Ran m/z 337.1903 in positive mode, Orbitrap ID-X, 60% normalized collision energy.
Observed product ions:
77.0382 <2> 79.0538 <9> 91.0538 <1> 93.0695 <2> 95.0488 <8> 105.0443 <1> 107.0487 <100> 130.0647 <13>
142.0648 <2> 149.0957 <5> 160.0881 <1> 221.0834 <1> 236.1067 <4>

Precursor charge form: [M+H]+
Neutral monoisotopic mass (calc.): 336.1838
Which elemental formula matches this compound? C21H24N2O2
Can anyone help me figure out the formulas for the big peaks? 149.0957 C10H13O+; 130.0647 C9H8N+; 107.0487 C7H7O+; 95.0488 C6H7O+; 79.0538 C6H7+
Do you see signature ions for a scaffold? 130.0647 = indolylmethyl (quinolinium)
In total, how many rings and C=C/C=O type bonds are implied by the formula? 11
Propose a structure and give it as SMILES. CC(C)Oc1cccc(CN(C)C(=O)Cc2c[nH]c3ccccc23)c1
